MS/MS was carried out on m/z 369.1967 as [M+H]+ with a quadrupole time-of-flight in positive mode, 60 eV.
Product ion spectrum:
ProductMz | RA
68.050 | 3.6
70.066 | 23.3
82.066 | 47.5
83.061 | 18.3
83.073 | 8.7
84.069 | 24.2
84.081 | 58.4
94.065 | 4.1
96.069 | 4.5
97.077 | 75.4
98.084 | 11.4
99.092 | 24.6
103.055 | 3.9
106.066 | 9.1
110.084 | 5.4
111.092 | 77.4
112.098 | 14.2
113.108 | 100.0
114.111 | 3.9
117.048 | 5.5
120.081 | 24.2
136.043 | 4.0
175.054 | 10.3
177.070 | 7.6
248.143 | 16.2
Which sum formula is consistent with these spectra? C17H28N4O3S. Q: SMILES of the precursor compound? C1CN(C(C)C(=O)Nc2ccccc2)CCN1S(=O)(=O)N(CC)CC.
